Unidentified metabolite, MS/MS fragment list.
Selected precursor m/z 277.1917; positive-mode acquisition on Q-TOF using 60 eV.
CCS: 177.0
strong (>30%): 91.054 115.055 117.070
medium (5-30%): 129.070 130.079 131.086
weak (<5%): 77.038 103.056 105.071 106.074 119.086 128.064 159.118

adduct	[M+H]+
formula	C16H24N2O2
smiles	COC(CN)C(=O)NC(C)c1ccc2c(c1)CCCC2
